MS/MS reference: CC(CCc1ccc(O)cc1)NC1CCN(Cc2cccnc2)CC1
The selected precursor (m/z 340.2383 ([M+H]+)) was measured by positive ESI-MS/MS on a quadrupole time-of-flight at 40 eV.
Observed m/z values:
MZ         I
=====================
92.0501    100
94.0655    3
107.0497   6
107.0611   2
121.0759   4
132.0815   3
146.0980   4
147.1030   2
175.1238   89
192.1384   3
CCS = 176.8
